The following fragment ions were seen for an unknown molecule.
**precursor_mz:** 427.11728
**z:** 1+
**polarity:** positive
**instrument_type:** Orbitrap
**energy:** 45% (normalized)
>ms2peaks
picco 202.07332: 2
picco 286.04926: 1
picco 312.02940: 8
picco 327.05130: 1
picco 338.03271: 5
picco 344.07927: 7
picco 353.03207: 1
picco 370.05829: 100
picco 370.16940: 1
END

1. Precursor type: [M+H]+
2. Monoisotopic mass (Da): 426.1095
3. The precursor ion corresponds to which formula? C21H20ClN4O4+
4. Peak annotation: 370.05829 C18H13ClN3O4+; 344.07927 C17H15ClN3O3+; 338.03271 C17H9ClN3O3+
5. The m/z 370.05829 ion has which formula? C18H13ClN3O4+
6. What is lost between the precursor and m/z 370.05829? C3H7N
7. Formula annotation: C21H19ClN4O4
8. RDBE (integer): 14
9. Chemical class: Quinoline carboxamides
10. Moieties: amide; methoxy; urea; benzene ring; pyridine; aryl chloride
11. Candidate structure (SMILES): COc1cc2nccc(Oc3ccc(NC(=O)NC4CC4)c(Cl)c3)c2cc1C(N)=O
12. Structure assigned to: Lenvatinib
